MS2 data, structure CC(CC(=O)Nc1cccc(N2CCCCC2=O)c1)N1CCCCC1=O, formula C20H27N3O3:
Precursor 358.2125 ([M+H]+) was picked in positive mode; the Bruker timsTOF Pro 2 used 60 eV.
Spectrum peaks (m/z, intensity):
s [>30%]	126.0917	100.0762	98.0969
m [5-30%]	191.1186	82.0658	69.0341
w [<5%]	241.1343	70.0658
